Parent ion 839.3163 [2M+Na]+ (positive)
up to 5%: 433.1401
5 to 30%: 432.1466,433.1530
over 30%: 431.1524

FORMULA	C22H24N4O2S
PRECURSOR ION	C44H48N8NaO4S2+
INSTRUMENT	Bruker timsTOF Pro 2
COLLISION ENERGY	40 eV
CCS	279.3
